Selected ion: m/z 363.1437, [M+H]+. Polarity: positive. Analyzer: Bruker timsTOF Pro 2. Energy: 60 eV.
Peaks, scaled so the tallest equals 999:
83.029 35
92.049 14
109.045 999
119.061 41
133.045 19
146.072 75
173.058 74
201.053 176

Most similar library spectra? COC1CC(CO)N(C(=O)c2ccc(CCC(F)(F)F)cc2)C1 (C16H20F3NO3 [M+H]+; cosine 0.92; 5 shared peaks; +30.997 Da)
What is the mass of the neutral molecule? 362.1354
Formula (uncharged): C18H17F3N4O
Note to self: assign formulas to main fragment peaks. 201.053 C10H8F3O+, 173.058 C9H8F3+, 146.072 C8H8N3+
Moieties: amide, benzene ring, pyrimidine, trifluoromethyl
Predicted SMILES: Cc1[nH]c2ncnc(NC(=O)c3ccc(CCC(F)(F)F)cc3)c2c1C
